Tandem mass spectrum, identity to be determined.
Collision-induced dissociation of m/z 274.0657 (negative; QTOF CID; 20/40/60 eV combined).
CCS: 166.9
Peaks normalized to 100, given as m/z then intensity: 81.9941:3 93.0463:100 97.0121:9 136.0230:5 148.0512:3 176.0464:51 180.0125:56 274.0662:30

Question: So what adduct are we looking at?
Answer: [M-H]-
Question: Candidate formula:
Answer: C13H13N3O2S
Question: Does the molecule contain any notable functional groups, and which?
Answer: amide, pyridine, thiophene
Question: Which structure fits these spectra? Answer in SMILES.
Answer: Cc1ccc(C(=O)NCC(=O)Nc2ccncc2)s1
